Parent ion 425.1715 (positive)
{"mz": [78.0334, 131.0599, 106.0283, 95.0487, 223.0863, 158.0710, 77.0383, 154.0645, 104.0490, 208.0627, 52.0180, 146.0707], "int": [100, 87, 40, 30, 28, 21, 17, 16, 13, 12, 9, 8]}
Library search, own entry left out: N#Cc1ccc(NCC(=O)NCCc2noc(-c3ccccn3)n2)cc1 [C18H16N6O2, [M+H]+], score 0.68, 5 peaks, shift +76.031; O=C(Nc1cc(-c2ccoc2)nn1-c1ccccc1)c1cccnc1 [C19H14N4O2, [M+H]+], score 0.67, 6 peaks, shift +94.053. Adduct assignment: [M+H]+. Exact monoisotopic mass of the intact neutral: 424.1648. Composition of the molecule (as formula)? C24H20N6O2. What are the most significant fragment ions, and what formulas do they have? 223.0863 C14H11N2O+; 158.0710 C9H8N3+; 146.0707 C8H8N3+; 77.0383 C6H5+. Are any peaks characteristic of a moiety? 77.0383 = phenyl. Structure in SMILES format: Cc1ccc(-c2cc(C(=O)NCc3nncn3-c3ccccc3)c3c(C)noc3n2)cc1. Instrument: Orbitrap ID-X. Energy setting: NCE 60.
